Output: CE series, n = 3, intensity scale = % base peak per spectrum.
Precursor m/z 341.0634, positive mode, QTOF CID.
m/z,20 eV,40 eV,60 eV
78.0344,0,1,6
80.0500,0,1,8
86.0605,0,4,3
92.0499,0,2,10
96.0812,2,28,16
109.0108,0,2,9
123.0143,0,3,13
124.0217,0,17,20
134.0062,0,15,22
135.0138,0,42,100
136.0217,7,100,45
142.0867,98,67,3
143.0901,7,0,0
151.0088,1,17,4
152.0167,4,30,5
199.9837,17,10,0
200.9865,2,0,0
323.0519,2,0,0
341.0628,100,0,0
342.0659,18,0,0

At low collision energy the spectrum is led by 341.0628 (C14H17N2O4S2+); at high energy, 135.0138 (C7H5NS+) takes over.
1. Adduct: [M+H]+
2. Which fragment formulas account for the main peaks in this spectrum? 199.9837 C7H6NO2S2+, 142.0867 C7H12NO2+, 136.0217 C7H6NS+, 135.0138 C7H5NS+, 134.0062 C7H4NS+, 96.0812 C6H10N+
3. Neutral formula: C14H16N2O4S2
4. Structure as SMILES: CCC1C(C(=O)O)CCN1S(=O)(=O)c1cnc2ccsc2c1
